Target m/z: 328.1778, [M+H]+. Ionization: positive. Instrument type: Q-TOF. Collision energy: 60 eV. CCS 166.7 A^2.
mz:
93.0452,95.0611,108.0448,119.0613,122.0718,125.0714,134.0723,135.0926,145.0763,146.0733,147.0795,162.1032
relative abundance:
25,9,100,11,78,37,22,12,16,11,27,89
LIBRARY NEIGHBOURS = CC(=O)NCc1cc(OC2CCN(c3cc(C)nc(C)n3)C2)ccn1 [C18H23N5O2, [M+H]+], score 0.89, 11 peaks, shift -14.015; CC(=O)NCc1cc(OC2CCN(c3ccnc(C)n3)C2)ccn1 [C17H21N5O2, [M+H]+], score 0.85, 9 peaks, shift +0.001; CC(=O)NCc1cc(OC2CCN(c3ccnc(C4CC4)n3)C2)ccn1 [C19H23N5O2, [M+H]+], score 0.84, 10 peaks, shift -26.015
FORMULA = C17H21N5O2
PRECURSOR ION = C17H22N5O2+
FRAGMENTS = 162.1032 C9H12N3+, 147.0795 C10H11O+, 145.0763 C9H9N2+, 134.0723 C7H8N3+, 125.0714 C6H9N2O+, 122.0718 C6H8N3+, 108.0448 C6H6NO+, 93.0452 C5H5N2+
SMILES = CC(=O)NCc1cc(OC2CCN(c3cc(C)ncn3)C2)ccn1
NAME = N-[(4-{[1-(6-methylpyrimidin-4-yl)pyrrolidin-3-yl]oxy}pyridin-2-yl)methyl]acetamide
